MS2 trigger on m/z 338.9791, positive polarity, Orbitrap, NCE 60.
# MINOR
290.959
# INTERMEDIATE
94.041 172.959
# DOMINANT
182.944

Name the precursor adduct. [M+H]+
Formula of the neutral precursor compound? C13H11BrN2O2S
Assign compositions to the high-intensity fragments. 182.944 C7H4BrO+
Annotated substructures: amide; benzene ring; thiazole; aryl bromide
Suggested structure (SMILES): O=C(Nc1nc2c(s1)COCC2)c1ccccc1Br
